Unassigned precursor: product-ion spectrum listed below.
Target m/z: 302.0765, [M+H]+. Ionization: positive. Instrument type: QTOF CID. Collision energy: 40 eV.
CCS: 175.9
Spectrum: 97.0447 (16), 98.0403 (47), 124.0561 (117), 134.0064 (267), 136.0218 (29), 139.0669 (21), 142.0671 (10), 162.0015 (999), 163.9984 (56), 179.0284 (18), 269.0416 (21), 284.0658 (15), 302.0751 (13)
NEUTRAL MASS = 301.0685
FORMULA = C15H12FN3OS
NAME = N-[(1S)-1-(5-fluoropyridin-3-yl)ethyl]-1,3-benzothiazole-6-carboxamide
SMILES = CC(NC(=O)c1ccc2ncsc2c1)c1cncc(F)c1
